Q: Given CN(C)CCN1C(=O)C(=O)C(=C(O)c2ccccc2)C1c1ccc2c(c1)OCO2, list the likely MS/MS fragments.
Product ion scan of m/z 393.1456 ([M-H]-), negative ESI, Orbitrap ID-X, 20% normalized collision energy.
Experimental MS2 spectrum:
large (above 30% of base peak)	393.145 [C22H21N2O5-]
medium (5-30%)	44.998 [CHO2-]
small (below 5%)	201.066	251.070 [C16H11O3-]
